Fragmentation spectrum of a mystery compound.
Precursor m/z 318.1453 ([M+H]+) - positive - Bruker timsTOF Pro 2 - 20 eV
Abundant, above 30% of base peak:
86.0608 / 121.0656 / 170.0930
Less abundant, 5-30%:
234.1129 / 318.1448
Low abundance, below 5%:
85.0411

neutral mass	317.1376
precursor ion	C16H20N3O4+
fragments	170.0930 C7H12N3O2+; 121.0656 C8H9O+; 86.0608 C4H8NO+
diagnostic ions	121.0656 = methoxybenzyl
formula	C16H19N3O4
groups	amide, methoxy, benzene ring, morpholine
smiles	C1CN(C(=O)Cc2ccc(OC)cc2)C(c2nc(C)no2)CO1
